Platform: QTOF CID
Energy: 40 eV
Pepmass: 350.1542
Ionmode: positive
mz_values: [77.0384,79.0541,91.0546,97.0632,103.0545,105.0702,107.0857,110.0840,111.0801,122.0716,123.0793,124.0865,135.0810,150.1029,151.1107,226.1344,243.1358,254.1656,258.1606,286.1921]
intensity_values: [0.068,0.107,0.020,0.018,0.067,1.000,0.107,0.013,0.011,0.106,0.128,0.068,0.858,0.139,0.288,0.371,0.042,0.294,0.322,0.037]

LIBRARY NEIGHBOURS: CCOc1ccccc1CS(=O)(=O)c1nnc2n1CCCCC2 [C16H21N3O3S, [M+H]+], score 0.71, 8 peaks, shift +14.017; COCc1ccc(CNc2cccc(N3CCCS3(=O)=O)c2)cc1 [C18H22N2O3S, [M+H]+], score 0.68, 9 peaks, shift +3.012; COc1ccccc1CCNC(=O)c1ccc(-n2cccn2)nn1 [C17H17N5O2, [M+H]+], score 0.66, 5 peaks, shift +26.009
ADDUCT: [M+H]+
FORMULA: C17H23N3O3S
FRAGMENTS: 150.1029 C8H12N3+, 135.0810 C9H11O+, 123.0793 C8H11O+, 122.0716 C6H8N3+, 107.0857 C8H11+, 105.0702 C8H9+, 79.0541 C6H7+, 77.0384 C6H5+
DIAGNOSTIC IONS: 91.0546 = benzyl/tropylium, 77.0384 = phenyl
SMILES: COc1ccc(C)cc1CS(=O)(=O)Cc1nnc(C2CCC2)n1C
